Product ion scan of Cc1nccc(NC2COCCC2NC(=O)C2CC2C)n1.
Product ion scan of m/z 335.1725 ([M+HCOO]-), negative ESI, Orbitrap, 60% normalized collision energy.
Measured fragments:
over 30%: 44.998, 108.056
5 to 30%: 41.998, 98.061, 124.076, 134.072, 160.088, 207.125
up to 5%: 81.034, 97.065, 107.061, 138.092
